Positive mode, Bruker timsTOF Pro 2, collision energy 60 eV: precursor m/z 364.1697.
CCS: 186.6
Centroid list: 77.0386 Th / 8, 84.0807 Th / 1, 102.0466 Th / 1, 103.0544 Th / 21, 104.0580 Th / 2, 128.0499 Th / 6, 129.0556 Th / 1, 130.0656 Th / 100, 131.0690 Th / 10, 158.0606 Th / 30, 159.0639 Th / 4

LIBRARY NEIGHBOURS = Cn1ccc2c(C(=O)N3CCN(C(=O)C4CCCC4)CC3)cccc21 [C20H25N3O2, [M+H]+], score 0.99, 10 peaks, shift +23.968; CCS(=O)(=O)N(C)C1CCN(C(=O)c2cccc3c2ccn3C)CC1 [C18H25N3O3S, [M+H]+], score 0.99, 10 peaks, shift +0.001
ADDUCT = [M+H]+
FORMULA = C18H25N3O3S
FRAGMENTS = 158.0606 C10H8NO+; 130.0656 C9H8N+; 128.0499 C9H6N+; 77.0386 C6H5+
DIAGNOSTIC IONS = 77.0386 = phenyl
RDBE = 8
GROUPS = amide, sulfonamide, benzene ring, indole, piperidine
SMILES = CCN(C1CCN(C(=O)c2cccc3c2ccn3C)CC1)S(C)(=O)=O
NAME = N-ethyl-N-[1-(1-methyl-1H-indole-4-carbonyl)piperidin-4-yl]methanesulfonamide
